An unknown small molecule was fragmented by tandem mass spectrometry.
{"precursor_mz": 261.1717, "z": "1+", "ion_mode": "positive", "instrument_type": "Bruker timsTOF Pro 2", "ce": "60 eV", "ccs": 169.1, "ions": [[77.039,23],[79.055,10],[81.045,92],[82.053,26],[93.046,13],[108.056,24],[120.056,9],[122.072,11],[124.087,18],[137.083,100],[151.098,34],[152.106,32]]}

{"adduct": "[M+H]+", "precursor_ion": "C14H21N4O+", "fragments": "137.083 C6H9N4+; 108.056 C5H6N3+; 81.045 C4H5N2+", "formula": "C14H20N4O", "rdbe": "7", "smiles": "CN(C)c1nccc(CNC(=O)C2CC2C2CC2)n1"}
